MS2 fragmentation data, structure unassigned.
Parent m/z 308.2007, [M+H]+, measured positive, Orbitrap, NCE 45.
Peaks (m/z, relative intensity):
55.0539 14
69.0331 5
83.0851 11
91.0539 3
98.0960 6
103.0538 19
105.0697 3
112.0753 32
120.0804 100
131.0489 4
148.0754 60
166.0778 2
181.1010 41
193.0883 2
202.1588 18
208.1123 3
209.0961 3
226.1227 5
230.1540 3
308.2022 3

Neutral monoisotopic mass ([M+H]+): 308.2007 - 1.0073 = 307.1934 Da
Formula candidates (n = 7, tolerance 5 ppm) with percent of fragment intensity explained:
C21H25NO -0.6 ppm, 100%
C11H23F2N7O +0.7 ppm, 42%
C13H29N3O3S +1.5 ppm, 37%
C18H26FNO2 -4.3 ppm, 83%
C14H22FN7 +4.4 ppm, 54%
With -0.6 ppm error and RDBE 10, C21H25NO fits the fragments better than the alternatives.
Product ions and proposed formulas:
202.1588 C14H20N+, loss of C7H6O
181.1010 C14H13+, loss of C7H13NO
148.0754 C9H10NO+, loss of C12H16
120.0804 C8H10N+, loss of C13H16O
112.0753 C6H10NO+, loss of C15H16
103.0538 C8H7+, loss of C13H19NO
55.0539 C4H7+, loss of C17H19NO
The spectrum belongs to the C21H25NO compound CC(C(=O)NC1CCCCC1)(c1ccccc1)c1ccccc1.
